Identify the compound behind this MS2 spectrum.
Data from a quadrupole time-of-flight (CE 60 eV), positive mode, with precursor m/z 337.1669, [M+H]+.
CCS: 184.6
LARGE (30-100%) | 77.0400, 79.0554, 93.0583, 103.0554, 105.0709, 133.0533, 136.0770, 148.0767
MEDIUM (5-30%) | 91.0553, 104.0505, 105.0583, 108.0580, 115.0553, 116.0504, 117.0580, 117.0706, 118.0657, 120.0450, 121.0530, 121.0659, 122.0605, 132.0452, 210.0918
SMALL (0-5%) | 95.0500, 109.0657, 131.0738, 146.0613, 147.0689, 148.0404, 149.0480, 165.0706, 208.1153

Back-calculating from [M+H]+, 337.1669 - 1.0073 yields a neutral mass of 336.1596 Da.
Q: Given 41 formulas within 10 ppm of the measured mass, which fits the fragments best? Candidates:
C16H21FN4O3 -0.4 ppm, 99%
C19H20N4O2 +3.0 ppm, 100%
C16H24N4O2S -7.1 ppm, 99%
C12H17FN10O +7.6 ppm, 100%
Rather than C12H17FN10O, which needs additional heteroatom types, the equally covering C19H20N4O2 is selected (+3.0 ppm, RDBE 12).
Formulas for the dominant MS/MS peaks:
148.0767 C9H10NO+, loss of C10H11N3O
136.0770 C8H10NO+, loss of C11H11N3O
133.0533 C6H5N4+, loss of C13H16O2
105.0709 C8H9+, loss of C11H12N4O2
103.0554 C8H7+, loss of C11H14N4O2
93.0583 C6H7N+, loss of C13H14N3O2
91.0553 C7H7+, loss of C12H14N4O2; benzyl/tropylium
79.0554 C6H7+, loss of C13H14N4O2
77.0400 C6H5+, loss of C13H16N4O2; phenyl
Answer: C19H20N4O2, COc1ccc(N(CCc2ccccc2)C(=O)Cn2cncn2)cc1
